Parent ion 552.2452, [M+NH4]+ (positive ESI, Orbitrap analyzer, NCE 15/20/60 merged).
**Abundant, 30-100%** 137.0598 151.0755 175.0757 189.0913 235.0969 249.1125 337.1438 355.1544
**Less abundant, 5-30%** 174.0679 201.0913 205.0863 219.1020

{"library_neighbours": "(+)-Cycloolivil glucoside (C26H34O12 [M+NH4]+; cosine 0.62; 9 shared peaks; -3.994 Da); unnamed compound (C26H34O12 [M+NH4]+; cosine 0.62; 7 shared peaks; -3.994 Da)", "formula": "C27H34O11", "precursor_ion": "C27H38NO11+", "fragments": "355.1544 C21H23O5+; 249.1125 C14H17O4+; 235.0969 C13H15O4+; 175.0757 C11H11O2+; 137.0598 C8H9O2+", "class": "Lignans, neolignans and related compounds > Lignan glycosides", "np_class": "Shikimates and Phenylpropanoids > Lignans > Furofuranoid lignans", "smiles": "COc1ccc(C2OCC3C(c4ccc(OC5OC(CO)C(O)C(O)C5O)c(OC)c4)OCC23)cc1OC", "name": "Phillyrin"}
